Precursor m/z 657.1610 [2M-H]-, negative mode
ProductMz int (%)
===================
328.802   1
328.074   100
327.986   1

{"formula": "C15H17ClFNO4", "instrument": "Bruker timsTOF Pro 2", "collision_energy": "20 eV", "ccs": "244.8"}
